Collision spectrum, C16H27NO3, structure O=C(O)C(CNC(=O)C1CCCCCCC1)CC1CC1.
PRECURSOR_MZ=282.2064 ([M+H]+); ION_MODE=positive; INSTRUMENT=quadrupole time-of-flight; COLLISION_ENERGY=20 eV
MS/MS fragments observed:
|Peak m/z|Relative|
|:-:|:-:|
|282.2074|9|
|264.1966|64|
|156.1390|12|
|144.1026|72|
|140.1440|5|
|139.1127|10|
|126.0921|64|
|111.1175|100|
|109.0656|4|
|98.0975|5|
|97.0656|5|
|69.0710|20|
CCS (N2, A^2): 172.6
